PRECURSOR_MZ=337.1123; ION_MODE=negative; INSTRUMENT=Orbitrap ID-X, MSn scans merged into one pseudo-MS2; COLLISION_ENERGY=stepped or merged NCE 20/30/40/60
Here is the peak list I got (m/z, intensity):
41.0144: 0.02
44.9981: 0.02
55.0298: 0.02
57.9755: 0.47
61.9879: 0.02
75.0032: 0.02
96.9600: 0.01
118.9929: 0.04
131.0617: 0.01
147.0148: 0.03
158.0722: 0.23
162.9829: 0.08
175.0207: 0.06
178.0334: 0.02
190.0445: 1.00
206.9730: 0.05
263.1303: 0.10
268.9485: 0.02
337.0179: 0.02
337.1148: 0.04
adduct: [M-H]-
formula: C18H18N4OS
fragments: 190.0445 C9H8N3S-; 158.0722 C9H8N3-; 57.9755 CNS-
smiles: Cc1ccc(NC(=O)CSc2nnc(-c3ccccc3)n2C)cc1
